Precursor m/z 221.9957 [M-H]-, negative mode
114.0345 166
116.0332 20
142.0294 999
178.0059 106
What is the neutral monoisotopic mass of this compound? 223.0036. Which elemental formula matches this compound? C10H6ClNO3. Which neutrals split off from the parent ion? CO2 (carbon dioxide) to 178.0059. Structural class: Quinoline carboxylic acids. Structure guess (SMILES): O=C(O)c1cc(=O)c2ccc(Cl)cc2[nH]1. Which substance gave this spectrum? 7-Chlorokynurenic acid. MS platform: Orbitrap ID-X. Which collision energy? 60% (normalized).
